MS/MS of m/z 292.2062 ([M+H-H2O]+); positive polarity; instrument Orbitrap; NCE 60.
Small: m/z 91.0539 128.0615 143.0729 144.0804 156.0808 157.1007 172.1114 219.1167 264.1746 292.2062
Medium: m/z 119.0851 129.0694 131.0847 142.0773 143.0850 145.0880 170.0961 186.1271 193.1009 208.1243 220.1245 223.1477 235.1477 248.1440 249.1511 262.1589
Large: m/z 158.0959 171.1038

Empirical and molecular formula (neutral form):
C21H27NO
Precursor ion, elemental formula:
C21H26N+
Peak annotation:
208.1243 C16H16+; 186.1271 C13H16N+; 171.1038 C12H13N+; 170.0961 C12H12N+; 158.0959 C11H12N+; 145.0880 C10H11N+; 143.0850 C11H11+; 119.0851 C9H11+
SMILES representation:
Cc1cc(C)cc(C(O)(c2cc(C)cc(C)c2)C2CCCN2)c1
